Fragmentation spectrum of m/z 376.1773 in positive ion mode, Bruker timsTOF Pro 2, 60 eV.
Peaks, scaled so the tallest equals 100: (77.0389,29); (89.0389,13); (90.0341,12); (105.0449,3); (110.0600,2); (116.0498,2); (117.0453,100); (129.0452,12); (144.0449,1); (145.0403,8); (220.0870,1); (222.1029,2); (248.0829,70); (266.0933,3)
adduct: [M+H]+
formula: C21H21N5O2
smiles: NC(=O)C1CCCCN1C(=O)c1nc(-c2ccccc2)n(-c2ccccc2)n1
